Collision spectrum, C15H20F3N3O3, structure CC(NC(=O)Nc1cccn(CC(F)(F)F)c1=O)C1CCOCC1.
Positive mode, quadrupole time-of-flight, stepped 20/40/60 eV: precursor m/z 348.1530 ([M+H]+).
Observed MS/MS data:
81.046	4
163.049	3	C8H7N2O2+
173.052	21	C7H7F2N2O+
193.059	100	C7H8F3N2O+
199.031	2	C8H5F2N2O2+
219.038	15	C8H6F3N2O2+
